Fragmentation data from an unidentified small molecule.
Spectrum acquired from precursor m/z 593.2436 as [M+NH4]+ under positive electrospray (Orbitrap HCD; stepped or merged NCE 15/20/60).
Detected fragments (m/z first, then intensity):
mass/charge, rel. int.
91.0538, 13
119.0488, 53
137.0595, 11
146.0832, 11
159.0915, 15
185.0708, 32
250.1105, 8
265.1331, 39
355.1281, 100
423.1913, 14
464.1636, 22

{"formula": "C31H33N3O6S", "name": "zafirlukast", "smiles": "COc1cc(C(=O)NS(=O)(=O)c2ccccc2C)ccc1Cc1cn(C)c2ccc(NC(=O)OC3CCCC3)cc12"}
